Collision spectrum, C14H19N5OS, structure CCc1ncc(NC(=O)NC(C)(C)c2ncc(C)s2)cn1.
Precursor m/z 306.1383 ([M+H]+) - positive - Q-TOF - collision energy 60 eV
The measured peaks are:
moz = 73.011; h = 21 | moz = 80.038; h = 16 | moz = 95.061; h = 28 | moz = 100.022; h = 21 | moz = 107.055; h = 16 | moz = 112.023; h = 7 | moz = 122.072; h = 14 | moz = 123.057; h = 8 | moz = 135.044; h = 82 | moz = 140.054; h = 85 | moz = 150.067; h = 100
